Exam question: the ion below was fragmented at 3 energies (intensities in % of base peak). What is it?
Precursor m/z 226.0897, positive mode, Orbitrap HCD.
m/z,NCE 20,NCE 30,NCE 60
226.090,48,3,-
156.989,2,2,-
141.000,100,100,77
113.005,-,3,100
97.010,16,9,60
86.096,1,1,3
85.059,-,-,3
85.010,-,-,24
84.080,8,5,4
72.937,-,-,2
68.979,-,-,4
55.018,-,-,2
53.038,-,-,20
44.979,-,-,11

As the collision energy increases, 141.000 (C6H5O2S+) gives way to 113.005 (C5H5OS+) as the dominant ion.
1. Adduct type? [M+H]+
2. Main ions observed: 141.000 C6H5O2S+, 113.005 C5H5OS+, 97.010 C5H5S+, 85.010 C4H5S+, 53.038 C4H5+
3. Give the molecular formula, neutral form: C11H15NO2S
4. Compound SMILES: O=C(O)c1ccc(CN2CCCCC2)s1
